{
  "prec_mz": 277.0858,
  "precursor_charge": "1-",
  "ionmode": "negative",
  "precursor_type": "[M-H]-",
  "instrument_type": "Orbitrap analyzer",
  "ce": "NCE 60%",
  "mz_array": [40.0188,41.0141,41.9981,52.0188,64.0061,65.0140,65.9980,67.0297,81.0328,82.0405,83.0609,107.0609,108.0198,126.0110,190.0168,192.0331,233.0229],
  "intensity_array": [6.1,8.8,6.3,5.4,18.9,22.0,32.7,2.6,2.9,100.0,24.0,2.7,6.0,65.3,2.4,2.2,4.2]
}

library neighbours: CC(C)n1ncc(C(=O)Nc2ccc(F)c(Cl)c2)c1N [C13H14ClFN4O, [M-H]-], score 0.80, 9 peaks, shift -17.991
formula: C13H15ClN4O
fragments: 233.0229 C10H6ClN4O-; 126.0110 C6H5ClN-; 108.0198 C4H2N3O-; 82.0405 C3H4N3-; 65.0140 C3HN2-; 64.0061 C3N2-; 41.9981 CNO-
smiles: CC(C)n1ncc(C(=O)Nc2ccc(Cl)cc2)c1N
